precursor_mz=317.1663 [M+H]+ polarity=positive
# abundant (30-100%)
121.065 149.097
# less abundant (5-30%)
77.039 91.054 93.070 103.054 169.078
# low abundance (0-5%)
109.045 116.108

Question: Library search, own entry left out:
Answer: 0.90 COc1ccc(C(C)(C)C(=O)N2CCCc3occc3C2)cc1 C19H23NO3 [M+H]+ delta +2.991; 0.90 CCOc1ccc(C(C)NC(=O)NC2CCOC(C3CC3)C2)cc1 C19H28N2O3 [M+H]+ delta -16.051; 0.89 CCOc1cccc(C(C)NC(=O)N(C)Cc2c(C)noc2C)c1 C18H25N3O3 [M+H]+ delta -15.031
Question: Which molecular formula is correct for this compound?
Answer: C18H21FN2O2
Question: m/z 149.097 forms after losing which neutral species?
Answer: C8H9FN2O
Question: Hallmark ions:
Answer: 109.045 = fluorobenzyl; 91.054 = benzyl/tropylium; 77.039 = phenyl
Question: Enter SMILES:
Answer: CCOc1ccc(C(C)NC(=O)NCc2ccccc2F)cc1
Question: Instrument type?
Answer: Bruker timsTOF Pro 2
Question: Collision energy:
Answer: 20/40/60 eV combined
Question: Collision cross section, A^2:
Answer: 174.7
